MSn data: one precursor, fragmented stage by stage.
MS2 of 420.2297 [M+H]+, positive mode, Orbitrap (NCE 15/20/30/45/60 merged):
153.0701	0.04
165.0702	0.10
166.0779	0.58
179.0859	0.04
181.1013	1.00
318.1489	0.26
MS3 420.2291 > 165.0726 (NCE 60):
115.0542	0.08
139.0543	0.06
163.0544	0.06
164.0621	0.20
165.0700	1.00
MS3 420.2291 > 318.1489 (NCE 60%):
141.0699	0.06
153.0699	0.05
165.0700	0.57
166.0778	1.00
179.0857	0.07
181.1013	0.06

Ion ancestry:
C25H30N3O3+ -(C4H10N2O)-> C21H20NO2+
Formula: C25H29N3O3
Class: Benzene and substituted derivatives / Biphenyls and derivatives
Smiles: COc1nc(OCc2cccc(-c3ccccc3)c2C)ccc1CNCCNC(C)=O
